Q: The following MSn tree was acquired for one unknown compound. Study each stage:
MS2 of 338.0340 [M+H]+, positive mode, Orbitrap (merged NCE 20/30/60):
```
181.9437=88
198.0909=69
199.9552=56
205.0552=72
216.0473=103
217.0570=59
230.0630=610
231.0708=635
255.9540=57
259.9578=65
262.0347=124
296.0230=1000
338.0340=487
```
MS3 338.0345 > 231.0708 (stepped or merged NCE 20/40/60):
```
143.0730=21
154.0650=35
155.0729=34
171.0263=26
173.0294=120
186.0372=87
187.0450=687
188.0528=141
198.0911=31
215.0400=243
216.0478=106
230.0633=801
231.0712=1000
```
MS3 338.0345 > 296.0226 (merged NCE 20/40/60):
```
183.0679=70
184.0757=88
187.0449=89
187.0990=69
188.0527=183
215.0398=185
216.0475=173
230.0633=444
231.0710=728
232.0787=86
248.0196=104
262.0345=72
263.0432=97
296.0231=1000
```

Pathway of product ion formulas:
C15H16NO2S3+ -(C2H2O)-> C13H14NOS3+
FORMULA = C15H15NO2S3
NAME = 5-Acetyl-7-methoxy-4,4-dimethyl-4,5-dihydro-1H-[1,2]dithiolo[3,4-c]quinoline-1-thione
SMILES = COc1ccc2c(c1)N(C(C)=O)C(C)(C)c1ssc(=S)c1-2
